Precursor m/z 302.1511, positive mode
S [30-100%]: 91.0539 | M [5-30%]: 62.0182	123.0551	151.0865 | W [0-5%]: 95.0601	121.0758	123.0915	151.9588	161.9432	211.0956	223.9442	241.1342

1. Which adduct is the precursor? [M+H]+
2. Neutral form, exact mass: 301.1426
3. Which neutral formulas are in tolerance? C10H25Cl2N5O (+0.7 ppm), C11H22F3N3OS (+0.8 ppm), C10H21F2N3O5 (-3.7 ppm), C16H19N3O3 (+3.9 ppm), C8H24ClN7OS (-4.4 ppm); 14 CHNOPSFCl formulas within 5 ppm
4. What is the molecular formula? C16H19N3O3
5. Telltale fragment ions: 91.0539 = benzyl/tropylium
6. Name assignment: rac-(2R,3R)-N-(benzyloxy)-3-(1-methyl-1H-pyrazol-4-yl)oxolane-2-carboxamide
7. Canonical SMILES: c1ccc(CONC(=O)C2OCCC2c2cnn(C)c2)cc1
8. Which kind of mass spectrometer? Orbitrap ID-X
9. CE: NCE 30
